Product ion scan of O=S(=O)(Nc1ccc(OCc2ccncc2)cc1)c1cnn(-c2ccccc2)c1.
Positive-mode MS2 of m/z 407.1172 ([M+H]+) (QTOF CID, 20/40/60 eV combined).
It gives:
[407.1188, 79%] [C21H19N4O3S+];[315.0679, 2%];[207.0231, 2%];[200.0949, 6%] [C12H12N2O+];[199.0875, 6%] [C12H11N2O+]
[108.0453, 3%] [C6H6NO+];[93.0583, 100%] [C6H7N+];[92.0504, 6%] [C6H6N+]
